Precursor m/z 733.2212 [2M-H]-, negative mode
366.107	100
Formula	C17H16F3N3O3
Fragments	366.107 C17H15F3N3O3-
Instrument	Bruker timsTOF Pro 2
Collision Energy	20 eV
Ccs	256.1
